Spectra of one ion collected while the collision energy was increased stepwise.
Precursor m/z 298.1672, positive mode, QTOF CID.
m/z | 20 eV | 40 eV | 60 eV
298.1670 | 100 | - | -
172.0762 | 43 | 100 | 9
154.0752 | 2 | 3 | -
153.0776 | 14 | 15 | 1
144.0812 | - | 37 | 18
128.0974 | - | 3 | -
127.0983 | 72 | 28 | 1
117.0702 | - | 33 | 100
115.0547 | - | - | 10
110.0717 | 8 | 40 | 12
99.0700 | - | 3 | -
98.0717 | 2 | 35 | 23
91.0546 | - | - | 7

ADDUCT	[M+H]+
FRAGMENTS	172.0762 C11H10NO+; 153.0776 C6H9N4O+; 144.0812 C10H10N+; 127.0983 C5H11N4+; 110.0717 C5H8N3+; 98.0717 C4H8N3+
FORMULA	C16H19N5O
SMILES	Cc1c(C)ccc2[nH]c(C(=O)NCc3nnc(C)n3C)cc12
NAME	N-[(4,5-dimethyl-4H-1,2,4-triazol-3-yl)methyl]-4,5-dimethyl-1H-indole-2-carboxamide
